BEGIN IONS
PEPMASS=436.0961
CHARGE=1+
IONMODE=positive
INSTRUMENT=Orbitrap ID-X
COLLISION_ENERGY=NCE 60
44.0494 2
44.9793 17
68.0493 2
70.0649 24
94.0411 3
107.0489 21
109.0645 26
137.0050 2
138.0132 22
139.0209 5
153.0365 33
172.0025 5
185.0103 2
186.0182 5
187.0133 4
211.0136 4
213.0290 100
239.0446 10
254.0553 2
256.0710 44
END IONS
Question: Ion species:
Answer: [M+H]+
Question: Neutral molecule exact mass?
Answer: 435.0887
Question: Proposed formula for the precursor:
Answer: C20H20F2N3O2S2+
Question: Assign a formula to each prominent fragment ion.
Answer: 256.0710 C11H12F2N3S+; 213.0290 C9H7F2N2S+; 153.0365 C8H9OS+
Question: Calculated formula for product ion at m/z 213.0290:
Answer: C9H7F2N2S+
Question: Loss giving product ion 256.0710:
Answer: C9H8O2S
Question: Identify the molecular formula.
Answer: C20H19F2N3O2S2
Question: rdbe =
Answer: 12
Question: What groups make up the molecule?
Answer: amide; methoxy; aniline nitrogen; thioether; benzene ring; piperazine; thiazole
Question: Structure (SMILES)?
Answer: COc1ccc(SCC(=O)N2CCN(c3nc4c(F)cc(F)cc4s3)CC2)cc1
